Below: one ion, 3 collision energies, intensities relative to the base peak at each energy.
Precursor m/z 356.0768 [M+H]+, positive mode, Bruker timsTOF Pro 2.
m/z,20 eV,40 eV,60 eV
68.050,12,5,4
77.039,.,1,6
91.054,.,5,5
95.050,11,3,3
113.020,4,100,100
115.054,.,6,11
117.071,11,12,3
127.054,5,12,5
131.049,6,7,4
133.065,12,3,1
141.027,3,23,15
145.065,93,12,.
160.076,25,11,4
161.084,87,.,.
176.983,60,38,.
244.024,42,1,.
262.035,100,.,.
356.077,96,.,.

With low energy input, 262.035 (C10H10F2NO3S+) is the prominent product ion; with high energy input, 113.020 (C6H3F2+) is.
Main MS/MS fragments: 262.035 C10H10F2NO3S+, 244.024 C10H8F2NO2S+, 176.983 C6H3F2O2S+, 161.084 C10H11NO+, 160.076 C10H10NO+, 145.065 C10H9O+, 133.065 C9H9O+, 127.054 C10H7+. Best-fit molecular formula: C16H15F2NO4S. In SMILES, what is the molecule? c1ccccc1OC1CN(S(=O)(=O)c2ccc(F)c(F)c2)CC1O.
